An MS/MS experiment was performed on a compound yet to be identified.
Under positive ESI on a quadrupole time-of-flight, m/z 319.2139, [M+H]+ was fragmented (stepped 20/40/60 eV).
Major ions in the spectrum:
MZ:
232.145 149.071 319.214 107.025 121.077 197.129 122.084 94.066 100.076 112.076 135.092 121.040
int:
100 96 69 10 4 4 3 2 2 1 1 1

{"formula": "C17H26N4O2", "smiles": "O=C(c1cnc2n1CCCC2)N1CCCC1CN1CCOCC1"}
